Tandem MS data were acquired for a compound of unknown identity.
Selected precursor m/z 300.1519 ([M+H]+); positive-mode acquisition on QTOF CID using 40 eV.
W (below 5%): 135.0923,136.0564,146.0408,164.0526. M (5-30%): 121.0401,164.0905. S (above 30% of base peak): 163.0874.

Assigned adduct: [M+H]+. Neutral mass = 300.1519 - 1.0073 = 299.1446 Da.
Entry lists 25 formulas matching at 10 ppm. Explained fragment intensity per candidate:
C14H19F2N3O2 +0.3 ppm, 90%
C17H18FN3O +4.1 ppm, 93%
C14H22FN3OS -7.1 ppm, 89%
We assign C17H18FN3O, which fits the MS/MS peaks best (+4.1 ppm; RDBE = 10).
Breaking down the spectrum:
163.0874 C9H11N2O+, loss of C8H8FN
146.0408 C9H5FN+, loss of C8H14N2O
136.0564 C8H7FN+, loss of C9H12N2O
121.0401 C6H5N2O+, loss of C11H14FN
These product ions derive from CC1CCn2ncc(C(=O)N3CCc4cc(F)ccc43)c2C1, molecular formula C17H18FN3O.
